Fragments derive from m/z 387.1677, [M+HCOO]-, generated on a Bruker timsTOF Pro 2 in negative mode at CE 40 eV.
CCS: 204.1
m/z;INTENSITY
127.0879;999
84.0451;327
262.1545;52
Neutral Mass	342.1692
Formula	C18H22N4O3
Fragments	127.0879 C6H11N2O-; 84.0451 C4H6NO-
Smiles	CNC(=O)C1CCN(C(=O)NCc2coc(-c3ccc(C)cc3)n2)C1
